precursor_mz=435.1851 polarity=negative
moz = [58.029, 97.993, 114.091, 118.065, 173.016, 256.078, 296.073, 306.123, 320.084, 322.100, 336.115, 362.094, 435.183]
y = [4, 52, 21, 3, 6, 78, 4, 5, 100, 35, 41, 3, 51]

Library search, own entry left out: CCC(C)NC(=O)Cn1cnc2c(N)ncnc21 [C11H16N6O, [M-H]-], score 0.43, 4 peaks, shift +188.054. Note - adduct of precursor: [M-H]-. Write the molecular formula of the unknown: C24H28N4O2S. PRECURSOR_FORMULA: C24H27N4O2S-. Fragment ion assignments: 173.016 C9H5N2S-, 118.065 C8H8N-, 114.091 C6H12NO-, 97.993 C3H2N2S-, 58.029 C2H4NO-. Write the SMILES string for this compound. c1cc(C)ccc1CNC(=O)c1ccc(-n2ccnc2SCC(=O)NC(C)(C)C)cc1. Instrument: Orbitrap ID-X. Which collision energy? NCE 20%.
